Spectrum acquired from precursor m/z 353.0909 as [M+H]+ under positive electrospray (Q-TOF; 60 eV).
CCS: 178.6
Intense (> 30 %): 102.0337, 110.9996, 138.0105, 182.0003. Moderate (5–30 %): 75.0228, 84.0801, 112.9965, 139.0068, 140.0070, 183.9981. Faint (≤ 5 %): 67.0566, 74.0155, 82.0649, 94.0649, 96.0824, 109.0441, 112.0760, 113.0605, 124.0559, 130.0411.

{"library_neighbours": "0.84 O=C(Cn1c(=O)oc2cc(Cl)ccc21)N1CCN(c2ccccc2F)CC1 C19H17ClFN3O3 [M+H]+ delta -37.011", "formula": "C16H17ClN2O5", "precursor_ion": "C16H18ClN2O5+", "fragments": "182.0003 C8H5ClNO2+; 138.0105 C7H5ClN+; 102.0337 C7H4N+; 84.0801 C5H10N+", "smiles": "COC(=O)C1CCN(C(=O)Cn2c(=O)oc3cc(Cl)ccc32)CC1"}
